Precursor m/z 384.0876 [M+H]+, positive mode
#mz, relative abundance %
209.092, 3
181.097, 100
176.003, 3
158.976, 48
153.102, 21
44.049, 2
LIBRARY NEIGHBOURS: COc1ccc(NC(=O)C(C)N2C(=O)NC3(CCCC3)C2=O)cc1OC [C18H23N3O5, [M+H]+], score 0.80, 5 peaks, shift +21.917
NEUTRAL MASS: 383.0803
CANDIDATE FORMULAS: C17H19Cl2N3O3 (-0.1 ppm), C11H16F3N7OS2 (-1.7 ppm), C11H20Cl2N7O2P (+2.6 ppm), C15H17N3O7S (+4.2 ppm); 76 CHNOPSFCl formulas within 5 ppm
FORMULA: C17H19Cl2N3O3
FRAGMENTS: 181.097 C9H13N2O2+, 158.976 C7H5Cl2+, 153.102 C8H13N2O+
RDBE: 9
SMILES: O=C1NC2(CCCC2)C(=O)N1C(C)C(=O)NCc1ccc(Cl)cc1Cl
INSTRUMENT: Orbitrap ID-X
COLLISION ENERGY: 30% (normalized)
